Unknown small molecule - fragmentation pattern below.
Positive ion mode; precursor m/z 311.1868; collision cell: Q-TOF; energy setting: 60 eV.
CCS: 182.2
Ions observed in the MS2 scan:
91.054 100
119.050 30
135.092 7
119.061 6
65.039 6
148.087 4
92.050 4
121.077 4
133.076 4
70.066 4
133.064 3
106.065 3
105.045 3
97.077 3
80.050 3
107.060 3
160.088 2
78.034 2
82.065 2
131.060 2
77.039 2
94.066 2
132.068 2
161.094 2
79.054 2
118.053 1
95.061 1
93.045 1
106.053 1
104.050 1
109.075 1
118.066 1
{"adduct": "[M+H]+", "formula": "C18H22N4O", "groups": "amide, tertiary amine, aniline nitrogen, benzene ring, pyridine, piperazine", "smiles": "Cc1cccc(C(=O)Nc2ccc(N3CCN(C)CC3)cn2)c1"}
